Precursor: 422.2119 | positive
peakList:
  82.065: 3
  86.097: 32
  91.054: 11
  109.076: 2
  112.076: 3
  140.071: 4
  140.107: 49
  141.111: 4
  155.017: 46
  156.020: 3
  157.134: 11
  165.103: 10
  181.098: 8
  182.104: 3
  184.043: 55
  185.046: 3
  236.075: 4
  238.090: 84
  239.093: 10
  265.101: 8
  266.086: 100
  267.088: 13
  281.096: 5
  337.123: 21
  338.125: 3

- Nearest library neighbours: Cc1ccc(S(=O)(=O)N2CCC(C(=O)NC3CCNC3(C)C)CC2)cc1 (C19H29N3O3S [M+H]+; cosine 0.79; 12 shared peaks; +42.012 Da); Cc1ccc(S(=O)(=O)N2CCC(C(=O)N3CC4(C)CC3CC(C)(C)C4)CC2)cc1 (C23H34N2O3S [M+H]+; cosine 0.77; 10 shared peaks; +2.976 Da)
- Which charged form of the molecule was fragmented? [M+H]+
- What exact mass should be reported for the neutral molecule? 421.2035
- MolecularFormula: C21H31N3O4S
- Give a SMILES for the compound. Cc1ccc(S(=O)(=O)N2CCC(C(=O)NCCC(=O)N3CCCCC3)CC2)cc1
- Instrument: Bruker timsTOF Pro 2
- CE: 40 eV
- CCS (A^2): 196.0
